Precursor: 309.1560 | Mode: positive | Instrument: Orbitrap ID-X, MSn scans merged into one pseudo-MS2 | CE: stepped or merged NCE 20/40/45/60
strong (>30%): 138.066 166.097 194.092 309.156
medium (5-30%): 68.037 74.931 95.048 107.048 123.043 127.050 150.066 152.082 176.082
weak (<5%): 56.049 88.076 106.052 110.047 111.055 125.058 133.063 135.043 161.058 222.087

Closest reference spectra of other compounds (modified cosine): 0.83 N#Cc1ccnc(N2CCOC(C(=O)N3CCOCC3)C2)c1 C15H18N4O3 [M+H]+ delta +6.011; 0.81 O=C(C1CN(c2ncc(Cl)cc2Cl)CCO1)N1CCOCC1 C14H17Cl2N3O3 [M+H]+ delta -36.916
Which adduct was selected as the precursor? [M+H]+
Formula: C14H20N4O4
Any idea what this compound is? 4-(5-methoxypyrimidin-2-yl)-2-(morpholine-4-carbonyl)morpholine
Putative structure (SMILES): COc1cnc(N2CCOC(C(=O)N3CCOCC3)C2)nc1
